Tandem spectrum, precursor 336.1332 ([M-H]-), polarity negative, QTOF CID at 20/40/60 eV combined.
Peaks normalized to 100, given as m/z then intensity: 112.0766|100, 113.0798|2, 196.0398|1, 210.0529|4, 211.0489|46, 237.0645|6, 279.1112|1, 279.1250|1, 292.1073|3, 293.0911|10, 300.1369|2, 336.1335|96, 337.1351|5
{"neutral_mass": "337.1402", "precursor_ion": "C17H17F3N3O-", "fragments": "293.0911 C15H12F3N2O-, 292.1073 C15H13F3N3-, 237.0645 C12H8F3N2-, 211.0489 C10H6F3N2-, 210.0529 C11H7F3N-, 112.0766 C6H10NO-", "formula": "C17H18F3N3O", "rdbe": "9", "groups": "amide; benzene ring; pyridine; pyrrolidine; trifluoromethyl", "smiles": "CNC(=O)C1(C)CCN(c2ccnc3cc(C(F)(F)F)ccc23)C1"}
